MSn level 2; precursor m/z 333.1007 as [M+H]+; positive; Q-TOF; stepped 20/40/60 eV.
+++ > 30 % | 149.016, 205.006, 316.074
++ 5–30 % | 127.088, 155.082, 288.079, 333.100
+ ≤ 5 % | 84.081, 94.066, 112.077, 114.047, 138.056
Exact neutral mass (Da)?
332.0928
Precursor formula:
C17H18ClN2O3+
Assign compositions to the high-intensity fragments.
316.074 C17H15ClNO3+; 205.006 C11H6ClO2+; 149.016 C9H6Cl+
Fragment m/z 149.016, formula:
C9H6Cl+
Neutral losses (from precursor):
H3N (ammonia) to 316.074
Which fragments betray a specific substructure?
84.081 = tetrahydropyridinium (piperidine type)
Assigned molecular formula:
C17H17ClN2O3
In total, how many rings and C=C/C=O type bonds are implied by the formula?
10
Q: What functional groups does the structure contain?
amide; benzene ring; piperidine; furan; aryl chloride
What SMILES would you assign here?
NC(=O)C1CCCN(C(=O)c2ccc(-c3ccccc3Cl)o2)C1
Name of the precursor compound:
1-[5-(2-chlorophenyl)furan-2-carbonyl]piperidine-3-carboxamide
